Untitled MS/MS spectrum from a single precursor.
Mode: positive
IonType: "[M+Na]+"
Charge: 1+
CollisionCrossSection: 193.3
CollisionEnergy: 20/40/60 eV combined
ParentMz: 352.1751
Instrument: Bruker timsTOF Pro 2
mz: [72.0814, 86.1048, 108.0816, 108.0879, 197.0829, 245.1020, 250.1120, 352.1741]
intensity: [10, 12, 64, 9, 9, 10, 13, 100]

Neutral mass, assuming [M+Na]+: 352.1751 - 22.9892 = 329.1859 Da.
26 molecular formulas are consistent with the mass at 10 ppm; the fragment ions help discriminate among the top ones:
C14H24FN5O3 -1.3 ppm, 80%
C17H23N5O2 +2.1 ppm, 80%
C12H21F2N9 -8.9 ppm, 77%
C15H22F3N5 +9.6 ppm, 77%
Parsimony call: C17H23N5O2 (+2.1 ppm, RDBE 9) beats C14H24FN5O3, which covers the fragments equally but needs more heteroatom kinds.
The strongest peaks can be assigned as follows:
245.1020 C10H14N4NaO2+, loss of C7H9N
197.0829 C11H9N4+, loss of C6H14NNaO2
108.0816 C7H10N+, loss of C10H13N4NaO2
72.0814 C4H10N+, loss of C13H13N4NaO2
Fragment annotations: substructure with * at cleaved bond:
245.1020 *NC(=O)Nc1ccc(N2CCOCC2)nc1
108.0816 *Cc1ccc(C)n1C
Our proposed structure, C1CN(c2ccc(NC(=O)NCc3ccc(C)n3C)cn2)CCO1, matches the formula C17H23N5O2.
Positional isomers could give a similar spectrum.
